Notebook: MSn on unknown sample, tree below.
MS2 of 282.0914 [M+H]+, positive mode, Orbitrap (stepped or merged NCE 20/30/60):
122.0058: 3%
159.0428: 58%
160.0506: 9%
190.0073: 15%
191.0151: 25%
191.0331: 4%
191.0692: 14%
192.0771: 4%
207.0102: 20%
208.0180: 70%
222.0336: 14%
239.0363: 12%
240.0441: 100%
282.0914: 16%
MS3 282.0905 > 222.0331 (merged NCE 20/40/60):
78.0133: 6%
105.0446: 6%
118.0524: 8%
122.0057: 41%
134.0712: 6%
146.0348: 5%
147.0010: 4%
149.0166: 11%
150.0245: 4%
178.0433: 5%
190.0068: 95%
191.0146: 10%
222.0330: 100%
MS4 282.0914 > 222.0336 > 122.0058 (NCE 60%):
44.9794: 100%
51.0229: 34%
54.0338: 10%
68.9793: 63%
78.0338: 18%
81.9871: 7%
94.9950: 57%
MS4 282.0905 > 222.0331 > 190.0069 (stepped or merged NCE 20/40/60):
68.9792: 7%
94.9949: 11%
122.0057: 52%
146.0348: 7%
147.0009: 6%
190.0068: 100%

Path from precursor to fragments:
C12H16N3O3S+ -(C3H8O)-> C9H8N3O2S+ -(CH4O)-> C8H4N3OS+
formula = C12H15N3O3S
smiles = CCC[S+]([O-])c1ccc2nc(NC(=O)OC)[nH]c2c1
name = Ricobendazole
